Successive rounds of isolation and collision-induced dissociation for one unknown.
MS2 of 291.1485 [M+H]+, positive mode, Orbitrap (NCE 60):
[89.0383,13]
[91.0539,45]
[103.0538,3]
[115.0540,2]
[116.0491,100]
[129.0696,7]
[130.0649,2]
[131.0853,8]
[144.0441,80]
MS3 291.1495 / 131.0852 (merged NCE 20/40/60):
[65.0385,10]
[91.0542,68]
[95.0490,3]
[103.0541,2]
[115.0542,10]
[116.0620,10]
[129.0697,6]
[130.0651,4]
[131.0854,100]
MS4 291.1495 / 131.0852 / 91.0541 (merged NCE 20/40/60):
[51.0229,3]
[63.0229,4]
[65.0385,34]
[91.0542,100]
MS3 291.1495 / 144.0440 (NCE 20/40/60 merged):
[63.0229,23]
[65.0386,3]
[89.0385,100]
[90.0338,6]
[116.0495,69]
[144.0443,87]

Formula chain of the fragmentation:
C19H19N2O+, minus C9H8N2O gives C10H11+, minus C3H4 gives C7H7+
C19H19N2O+, minus C10H13N gives C9H6NO+
FORMULA: C19H18N2O
SMILES: Cc1c(C#N)cccc1C(=O)N1CCC(c2ccccc2)C1
